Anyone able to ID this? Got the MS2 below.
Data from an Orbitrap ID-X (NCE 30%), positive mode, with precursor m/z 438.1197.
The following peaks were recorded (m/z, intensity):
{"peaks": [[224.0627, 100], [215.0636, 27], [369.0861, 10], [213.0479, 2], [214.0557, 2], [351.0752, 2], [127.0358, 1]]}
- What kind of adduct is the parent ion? [M+H]+
- Which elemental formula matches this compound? C22H17F2N5OS
- How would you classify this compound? Benzenoids > Benzene and substituted derivatives > Phenylpropanes
- Structure, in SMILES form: N#Cc1ccc(-c2csc(C(C)C(O)(Cn3cncn3)c3cc(F)ccc3F)n2)cc1
- Structure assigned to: Isavuconazole
